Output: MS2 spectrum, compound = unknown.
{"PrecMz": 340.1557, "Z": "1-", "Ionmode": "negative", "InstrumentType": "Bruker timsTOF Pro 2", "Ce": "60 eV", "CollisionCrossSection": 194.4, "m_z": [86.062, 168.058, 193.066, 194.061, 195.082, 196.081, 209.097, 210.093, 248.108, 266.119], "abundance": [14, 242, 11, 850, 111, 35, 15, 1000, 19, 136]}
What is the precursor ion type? [M-H]-
So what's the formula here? C20H23NO4
SMILES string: COc1ccccc1-c1ccc(C(C)NC(=O)C(C)(C)C(=O)O)cc1
